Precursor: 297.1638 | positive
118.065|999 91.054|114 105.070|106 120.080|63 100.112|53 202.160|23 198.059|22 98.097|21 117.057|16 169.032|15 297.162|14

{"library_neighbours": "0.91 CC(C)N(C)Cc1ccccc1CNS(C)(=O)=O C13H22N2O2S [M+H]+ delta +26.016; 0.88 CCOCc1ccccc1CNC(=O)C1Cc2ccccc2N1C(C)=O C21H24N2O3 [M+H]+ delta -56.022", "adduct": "[M+H]+", "formula": "C15H24N2O2S", "groups": "tertiary amine; sulfonamide; benzene ring; piperidine", "smiles": "CC1CCN(Cc2ccccc2CNS(C)(=O)=O)CC1", "instrument": "Bruker timsTOF Pro 2", "collision_energy": "40 eV", "ccs": "162.1"}
